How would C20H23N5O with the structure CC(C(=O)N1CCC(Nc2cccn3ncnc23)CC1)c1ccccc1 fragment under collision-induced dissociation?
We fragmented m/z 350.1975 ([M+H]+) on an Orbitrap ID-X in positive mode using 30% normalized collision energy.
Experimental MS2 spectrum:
84.0804 97
105.0696 28
203.0925 100
216.1381 23
218.1401 24
229.1082 37
307.1553 70
350.1972 30
